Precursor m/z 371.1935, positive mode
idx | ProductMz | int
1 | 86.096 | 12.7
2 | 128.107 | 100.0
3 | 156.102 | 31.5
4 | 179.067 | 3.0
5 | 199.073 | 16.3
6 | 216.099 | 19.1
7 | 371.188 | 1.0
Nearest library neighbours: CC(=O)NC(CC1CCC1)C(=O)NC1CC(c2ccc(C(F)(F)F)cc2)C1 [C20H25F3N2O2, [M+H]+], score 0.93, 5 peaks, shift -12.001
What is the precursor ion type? [M+H]+
So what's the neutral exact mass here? 370.1868
Possible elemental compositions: C18H36Cl2OS (-0.5 ppm), C19H25F3N2O2 (-1.6 ppm), C14H31FN4O2S2 (-2.8 ppm), C20H29F2O2P (-3.0 ppm), C16H26F4N2O3 (-4.7 ppm); 33 CHNOPSFCl formulas within 5 ppm
Based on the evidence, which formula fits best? C19H25F3N2O2
Assign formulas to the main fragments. 216.099 C11H13F3N+; 156.102 C8H14NO2+; 128.107 C7H14NO+
Q: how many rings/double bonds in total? 7
Best-matching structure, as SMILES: CCC(C)C(NC(C)=O)C(=O)NC1CC(c2ccc(C(F)(F)F)cc2)C1
Instrument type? Orbitrap ID-X
Which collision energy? NCE 20%
